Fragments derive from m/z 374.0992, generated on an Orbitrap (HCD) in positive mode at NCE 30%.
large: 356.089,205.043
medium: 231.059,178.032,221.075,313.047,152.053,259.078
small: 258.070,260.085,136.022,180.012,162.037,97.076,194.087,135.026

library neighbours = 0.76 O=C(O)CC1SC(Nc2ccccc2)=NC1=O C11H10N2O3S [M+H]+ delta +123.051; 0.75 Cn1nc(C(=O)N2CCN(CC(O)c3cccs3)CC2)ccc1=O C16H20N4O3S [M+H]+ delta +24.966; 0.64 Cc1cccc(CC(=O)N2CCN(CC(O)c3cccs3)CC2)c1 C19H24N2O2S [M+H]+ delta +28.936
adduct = [M+H]+
formula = C18H19N3O2S2
precursor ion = C18H20N3O2S2+
fragments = 356.089 C18H18N3OS2+, 231.059 C12H11N2OS+, 205.043 C10H9N2OS+
smiles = O=C(c1nc2ccccc2s1)N1CCN(CC(O)c2cccs2)CC1
